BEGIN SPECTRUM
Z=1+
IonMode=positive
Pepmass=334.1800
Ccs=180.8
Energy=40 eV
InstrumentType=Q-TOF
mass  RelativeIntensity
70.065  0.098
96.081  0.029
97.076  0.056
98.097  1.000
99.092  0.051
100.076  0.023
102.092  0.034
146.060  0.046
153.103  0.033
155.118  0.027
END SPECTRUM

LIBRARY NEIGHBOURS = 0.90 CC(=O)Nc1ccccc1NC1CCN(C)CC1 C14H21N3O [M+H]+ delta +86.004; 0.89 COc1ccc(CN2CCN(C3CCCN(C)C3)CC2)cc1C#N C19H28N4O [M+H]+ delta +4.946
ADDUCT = [M+H]+
NEUTRAL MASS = 333.1720
FORMULA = C17H24ClN5
SMILES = Cc1c(Cl)cnc(N2CCN(C3CCCN(C)C3)CC2)c1C#N
